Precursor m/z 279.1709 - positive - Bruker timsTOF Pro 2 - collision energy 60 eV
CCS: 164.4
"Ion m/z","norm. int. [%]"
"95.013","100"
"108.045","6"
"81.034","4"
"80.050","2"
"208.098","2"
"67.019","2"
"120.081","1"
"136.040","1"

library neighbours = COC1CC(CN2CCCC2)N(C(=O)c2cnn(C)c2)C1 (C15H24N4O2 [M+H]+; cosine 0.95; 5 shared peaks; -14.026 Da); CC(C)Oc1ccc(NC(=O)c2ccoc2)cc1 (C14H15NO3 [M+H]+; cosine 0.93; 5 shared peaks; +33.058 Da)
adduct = [M+H]+
formula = C15H22N2O3
fragments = 108.045 C6H6NO+, 95.013 C5H3O2+, 81.034 C5H5O+
groups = amide, methoxy, tertiary amine, pyrrolidine, furan
smiles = COC1CC(CN2CCCC2)N(C(=O)c2ccoc2)C1
